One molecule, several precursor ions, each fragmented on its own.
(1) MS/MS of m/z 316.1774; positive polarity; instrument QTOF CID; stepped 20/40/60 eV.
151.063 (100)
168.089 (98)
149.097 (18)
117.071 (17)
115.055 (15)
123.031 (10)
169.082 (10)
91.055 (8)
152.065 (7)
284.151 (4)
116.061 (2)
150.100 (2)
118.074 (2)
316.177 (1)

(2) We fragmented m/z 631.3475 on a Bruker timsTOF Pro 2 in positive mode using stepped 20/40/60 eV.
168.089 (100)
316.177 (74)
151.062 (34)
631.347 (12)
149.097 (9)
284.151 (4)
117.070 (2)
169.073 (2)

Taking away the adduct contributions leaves 315.1701 from 316.1774 as [M+H]+, 315.1701 from 631.3475 as [2M+H]+.
{"formula": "C16H21N5O2", "fragments": "from the [M+H]+ precursor, 168.089 C6H10N5O+, 151.063 C6H7N4O+, 149.097 C10H13O+, 117.071 C9H9+, 115.055 C9H7+", "smiles": "COCC(C)(NC(=O)c1nc2n(n1)CCCN2)c1ccccc1", "name": "N-(1-methoxy-2-phenylpropan-2-yl)-4H,5H,6H,7H-[1,2,4]triazolo[1,5-a]pyrimidine-2-carboxamide"}
